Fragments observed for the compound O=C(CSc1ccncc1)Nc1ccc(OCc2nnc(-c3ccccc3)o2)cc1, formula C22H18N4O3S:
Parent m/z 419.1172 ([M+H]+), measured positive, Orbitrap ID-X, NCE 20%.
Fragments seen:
# MINOR, below 5%
57.0695, 159.0546
# MODERATE, 5-30%
71.0850, 85.1006, 149.0226, 260.0609 [C13H12N2O2S+]
# MAJOR, above 30% of base peak
419.1166 [C22H19N4O3S+]
